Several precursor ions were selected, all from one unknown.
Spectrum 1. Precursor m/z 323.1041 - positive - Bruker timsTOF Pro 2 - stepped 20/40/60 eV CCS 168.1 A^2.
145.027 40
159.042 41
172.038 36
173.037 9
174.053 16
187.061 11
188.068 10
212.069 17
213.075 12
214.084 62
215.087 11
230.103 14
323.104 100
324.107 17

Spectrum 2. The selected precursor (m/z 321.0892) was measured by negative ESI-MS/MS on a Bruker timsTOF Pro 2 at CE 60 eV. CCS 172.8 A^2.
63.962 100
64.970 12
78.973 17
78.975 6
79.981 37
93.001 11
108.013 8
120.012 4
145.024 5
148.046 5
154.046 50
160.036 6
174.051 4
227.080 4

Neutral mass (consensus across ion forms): 322.0968 from 323.1041 as [M+H]+, 322.0965 from 321.0892 as [M-H]-
{"formula": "C13H17F3N2O2S", "fragments": "from the [M+H]+ precursor, 214.084 C11H11F3N+, 212.069 C11H9F3N+, 172.038 C8H5F3N+, 159.042 C8H6F3+, 145.027 C7H4F3+", "name": "N-{1-[4-(trifluoromethyl)phenyl]pyrrolidin-3-yl}ethane-1-sulfonamide", "smiles": "CCS(=O)(=O)NC1CCN(c2ccc(C(F)(F)F)cc2)C1"}
